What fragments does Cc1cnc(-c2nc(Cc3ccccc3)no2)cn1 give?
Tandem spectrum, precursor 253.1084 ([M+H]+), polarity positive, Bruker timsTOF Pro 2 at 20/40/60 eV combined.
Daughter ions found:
66.0345/25; 91.0548/999; 93.0452/376; 121.0401/76; 132.0690/51; 134.0610/52; 235.0993/66; 253.1088/86
